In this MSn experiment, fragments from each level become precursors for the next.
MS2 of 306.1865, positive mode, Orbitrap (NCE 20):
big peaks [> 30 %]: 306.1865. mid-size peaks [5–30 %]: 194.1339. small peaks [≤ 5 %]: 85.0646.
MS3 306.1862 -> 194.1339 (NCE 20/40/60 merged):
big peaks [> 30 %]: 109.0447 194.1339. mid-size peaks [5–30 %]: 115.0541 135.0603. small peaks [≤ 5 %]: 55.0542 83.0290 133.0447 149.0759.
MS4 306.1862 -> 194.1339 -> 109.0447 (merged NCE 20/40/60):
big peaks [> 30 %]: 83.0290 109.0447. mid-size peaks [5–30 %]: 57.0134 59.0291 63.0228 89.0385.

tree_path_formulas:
C18H25FNO2+ -(C6H8O2)-> C12H17FN+ -(C5H11N)-> C7H6F+
{"adduct": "[M+H]+", "formula": "C18H24FNO2", "smiles": "O=C(C1CCOCC1)N1CCCCC(c2ccc(F)cc2)C1"}
